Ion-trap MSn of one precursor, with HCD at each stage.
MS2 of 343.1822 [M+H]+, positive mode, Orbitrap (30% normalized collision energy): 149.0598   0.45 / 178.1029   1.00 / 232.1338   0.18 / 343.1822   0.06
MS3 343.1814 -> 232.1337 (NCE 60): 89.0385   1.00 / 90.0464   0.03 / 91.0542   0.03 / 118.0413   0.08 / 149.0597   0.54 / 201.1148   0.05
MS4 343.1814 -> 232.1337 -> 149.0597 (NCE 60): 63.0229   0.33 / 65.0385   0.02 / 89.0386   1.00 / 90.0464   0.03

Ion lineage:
C20H24FN2O2+ -(C6H6FN)-> C14H18NO2+ -(C5H9N)-> C9H9O2+
Question: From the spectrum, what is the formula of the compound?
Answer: C20H23FN2O2
Question: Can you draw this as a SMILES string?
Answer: COCc1ccc(C(=O)NC2CCCN(c3ccccc3F)C2)cc1
